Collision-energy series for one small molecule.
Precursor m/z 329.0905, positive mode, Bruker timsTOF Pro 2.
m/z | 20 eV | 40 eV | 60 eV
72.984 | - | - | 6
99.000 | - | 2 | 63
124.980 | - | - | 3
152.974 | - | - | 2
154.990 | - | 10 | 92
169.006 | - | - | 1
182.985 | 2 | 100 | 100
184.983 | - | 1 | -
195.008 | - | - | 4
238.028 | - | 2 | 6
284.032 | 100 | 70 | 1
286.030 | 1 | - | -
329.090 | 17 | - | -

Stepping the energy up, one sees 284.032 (C12H11ClNO5+) lose its lead to 182.985 (C8H4ClO3+).
Question: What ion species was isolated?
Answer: [M+H]+
Question: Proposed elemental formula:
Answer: C14H17ClN2O5
Question: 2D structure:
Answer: c12cc(C(=O)N(CCN(C)C)CC(=O)O)cc(Cl)c1OCO2
